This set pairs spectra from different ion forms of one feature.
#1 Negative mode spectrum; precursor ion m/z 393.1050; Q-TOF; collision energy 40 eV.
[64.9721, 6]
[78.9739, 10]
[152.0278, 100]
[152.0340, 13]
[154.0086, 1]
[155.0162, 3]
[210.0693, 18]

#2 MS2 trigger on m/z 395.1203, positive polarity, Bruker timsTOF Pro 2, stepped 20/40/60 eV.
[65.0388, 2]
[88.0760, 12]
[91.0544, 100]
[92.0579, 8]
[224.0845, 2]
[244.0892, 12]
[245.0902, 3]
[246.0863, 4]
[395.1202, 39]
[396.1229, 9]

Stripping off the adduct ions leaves 394.1123 from 393.1050 as [M-H]-; 394.1130 from 395.1203 as [M+H]+.
Q: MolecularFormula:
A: C19H23ClN2O3S
Q: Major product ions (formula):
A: from the [M+H]+ precursor, 91.0544 C7H7+, 88.0760 C4H10NO+
Q: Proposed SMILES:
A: O=S(=O)(Cc1ccccc1)NCC(c1ccccc1Cl)N1CCOCC1
